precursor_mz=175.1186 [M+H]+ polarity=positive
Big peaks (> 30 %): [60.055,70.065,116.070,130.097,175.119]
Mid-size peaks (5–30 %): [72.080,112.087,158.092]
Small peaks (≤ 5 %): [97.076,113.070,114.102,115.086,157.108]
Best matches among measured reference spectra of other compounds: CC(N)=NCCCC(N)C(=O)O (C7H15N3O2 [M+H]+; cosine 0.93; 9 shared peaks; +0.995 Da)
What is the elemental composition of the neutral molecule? C6H14N4O2
Interpreted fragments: 158.092 C6H12N3O2+; 130.097 C5H12N3O+; 116.070 C5H10NO2+; 70.065 C4H8N+; 60.055 CH6N3+
Structure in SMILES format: NC(N)=NCCCC(N)C(=O)O
What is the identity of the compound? Arginine
Organisms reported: Caenorhabditis elegans, Streptomyces clavuligerus, Pinus ponderosa and 21 more
MS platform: Orbitrap ID-X
Which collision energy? 20% (normalized)
